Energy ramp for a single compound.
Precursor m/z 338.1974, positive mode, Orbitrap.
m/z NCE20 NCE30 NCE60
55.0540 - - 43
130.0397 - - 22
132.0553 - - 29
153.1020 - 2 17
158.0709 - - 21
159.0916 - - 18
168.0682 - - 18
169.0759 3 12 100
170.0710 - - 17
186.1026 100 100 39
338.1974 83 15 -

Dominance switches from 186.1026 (C11H12N3+) to 169.0759 (C11H9N2+) across the collision energy range.
Question: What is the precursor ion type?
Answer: [M+H]+
Question: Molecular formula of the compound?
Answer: C19H23N5O
Question: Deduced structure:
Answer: c1cc(OCC2CCN(c3cccnc3C#N)C2)nnc1C(C)(C)C
